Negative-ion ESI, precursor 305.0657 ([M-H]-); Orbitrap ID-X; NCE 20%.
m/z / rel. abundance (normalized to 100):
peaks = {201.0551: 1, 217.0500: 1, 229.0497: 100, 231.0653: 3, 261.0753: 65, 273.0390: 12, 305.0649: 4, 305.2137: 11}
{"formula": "C15H14O7", "precursor_ion": "C15H13O7-", "neutral_losses": "CH4O (methanol) to 273.0390; CO2 (carbon dioxide) to 261.0753", "name": "4-(6,8-Dihydroxy-3-methyl-1-oxo-1H-isochromen-7-yl)-2-methoxybut-3-enoic acid", "smiles": "COC(C=Cc1c(O)cc2cc(C)oc(=O)c2c1O)C(=O)O"}
